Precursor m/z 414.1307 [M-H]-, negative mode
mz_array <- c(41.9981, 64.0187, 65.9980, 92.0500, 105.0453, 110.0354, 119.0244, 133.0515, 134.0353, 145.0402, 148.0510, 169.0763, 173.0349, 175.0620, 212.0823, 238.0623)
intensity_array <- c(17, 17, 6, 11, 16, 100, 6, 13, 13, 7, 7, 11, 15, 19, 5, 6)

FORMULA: C21H17N7O3
FRAGMENTS: 175.0620 C8H7N4O-, 169.0763 C11H9N2-, 145.0402 C8H5N2O-, 133.0515 C6H5N4-, 105.0453 C6H5N2-, 92.0500 C6H6N-, 64.0187 C4H2N-, 41.9981 CNO-
SMILES: Cc1c(C(=O)Nc2cccc(C(=O)Nc3ccncc3)c2)cnn1-c1ccc(=O)[nH]n1
INSTRUMENT: Orbitrap ID-X
COLLISION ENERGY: 60% (normalized)
